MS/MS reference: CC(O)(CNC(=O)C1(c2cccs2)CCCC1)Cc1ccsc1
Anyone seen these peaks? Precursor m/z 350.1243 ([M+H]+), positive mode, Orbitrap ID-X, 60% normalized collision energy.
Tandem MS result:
151.0575 (100, C9H11S+), 137.0419 (57, C8H9S+), 135.0262 (4, C8H7S+), 103.0540 (7), 97.0104 (54, C5H5S+), 67.0539 (25, C5H7+), 58.9948 (6)
